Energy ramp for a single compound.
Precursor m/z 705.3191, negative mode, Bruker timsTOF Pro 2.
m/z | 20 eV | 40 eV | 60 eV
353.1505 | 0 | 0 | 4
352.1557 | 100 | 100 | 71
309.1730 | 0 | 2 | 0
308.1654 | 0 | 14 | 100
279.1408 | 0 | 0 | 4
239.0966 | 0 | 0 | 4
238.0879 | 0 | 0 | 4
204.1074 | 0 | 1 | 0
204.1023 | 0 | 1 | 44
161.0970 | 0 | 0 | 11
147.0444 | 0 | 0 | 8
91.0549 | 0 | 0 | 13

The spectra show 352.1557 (C21H22NO4-) as the strongest signal at low energy, with 308.1654 (C20H22NO2-) taking its place at high energy.
1. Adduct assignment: [2M-H]-
2. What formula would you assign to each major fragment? 352.1557 C21H22NO4-, 308.1654 C20H22NO2-, 204.1023 C12H14NO2-, 161.0970 C11H13O-, 91.0549 C7H7-
3. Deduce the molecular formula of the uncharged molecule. C21H23NO4
4. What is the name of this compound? (2R)-2-{[3-(cyclopentyloxy)phenyl]formamido}-3-phenylpropanoic acid
5. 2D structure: O=C(NC(Cc1ccccc1)C(=O)O)c1cccc(OC2CCCC2)c1
